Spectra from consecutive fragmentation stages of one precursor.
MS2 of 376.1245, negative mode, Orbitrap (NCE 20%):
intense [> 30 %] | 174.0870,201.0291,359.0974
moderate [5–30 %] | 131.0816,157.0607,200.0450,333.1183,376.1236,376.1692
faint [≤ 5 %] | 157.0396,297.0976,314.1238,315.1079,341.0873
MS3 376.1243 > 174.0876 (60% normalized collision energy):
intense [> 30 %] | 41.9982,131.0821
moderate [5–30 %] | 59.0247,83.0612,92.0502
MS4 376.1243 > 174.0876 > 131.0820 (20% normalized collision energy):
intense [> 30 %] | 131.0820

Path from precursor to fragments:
C16H18N5O6- -(C10H6N2O3)-> C6H12N3O3- -(CHNO)-> C5H11N2O2-
adduct	[M-H]-
formula	C16H19N5O6
smiles	NC(=O)NCCCC(NC(=O)Cn1c(=O)[nH]c2ccccc2c1=O)C(=O)O
